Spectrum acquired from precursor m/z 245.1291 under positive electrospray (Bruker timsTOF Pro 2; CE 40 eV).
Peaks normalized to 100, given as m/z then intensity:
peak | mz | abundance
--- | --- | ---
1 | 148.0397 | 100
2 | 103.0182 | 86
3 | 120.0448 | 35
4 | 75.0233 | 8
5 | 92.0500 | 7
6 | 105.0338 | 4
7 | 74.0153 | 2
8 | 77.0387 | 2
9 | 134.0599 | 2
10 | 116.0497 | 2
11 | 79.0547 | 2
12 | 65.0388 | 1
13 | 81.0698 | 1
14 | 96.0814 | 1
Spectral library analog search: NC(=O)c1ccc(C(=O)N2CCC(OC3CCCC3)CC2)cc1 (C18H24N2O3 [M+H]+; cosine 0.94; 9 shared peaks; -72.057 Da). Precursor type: [M+H]+. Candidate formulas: C9H19F3N2S (-1.1 ppm), C6H18ClFN6O (+1.5 ppm), C14H16N2O2 (+2.6 ppm), C12H21O3P (-4.1 ppm), C9H17ClN6 (+6.1 ppm); 12 CHNOPSFCl formulas within 10 ppm. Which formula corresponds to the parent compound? C14H16N2O2. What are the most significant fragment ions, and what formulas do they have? 148.0397 C8H6NO2+; 120.0448 C7H6NO+; 105.0338 C7H5O+; 103.0182 C7H3O+; 92.0500 C6H6N+; 75.0233 C6H3+. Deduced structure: C=C1CCN(C(=O)c2ccc(C(N)=O)cc2)CC1.
